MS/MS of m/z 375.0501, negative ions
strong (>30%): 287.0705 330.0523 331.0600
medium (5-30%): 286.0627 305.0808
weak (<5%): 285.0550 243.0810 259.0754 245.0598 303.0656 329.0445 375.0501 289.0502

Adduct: [M-H]-
Neutral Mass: 376.0583
Candidate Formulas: C12H9ClF4N8 (-0.3 ppm), C21H12O7 (-2.5 ppm), C10H13F5N6S2 (+2.8 ppm), C25H12O2S (+4.2 ppm); 92 CHNOPSFCl formulas within 5 ppm
Formula: C21H12O7
Fragments: 331.0600 C20H11O5-; 330.0523 C20H10O5-; 287.0705 C19H11O3-
Class: Organoheterocyclic compounds > Benzopyrans > 1-benzopyrans
Smiles: c12cc(O)ccc1C1(OC(=O)c3ccc(C(=O)O)cc31)c1ccc(O)cc1O2
Name: 6-Carboxyfluorescein
Instrument: Orbitrap ID-X
Collision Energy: NCE 30%
